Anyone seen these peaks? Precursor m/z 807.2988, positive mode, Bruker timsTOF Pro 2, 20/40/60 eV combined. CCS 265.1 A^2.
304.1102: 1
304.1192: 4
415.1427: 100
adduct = [2M+Na]+
formula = C23H21FN2O3
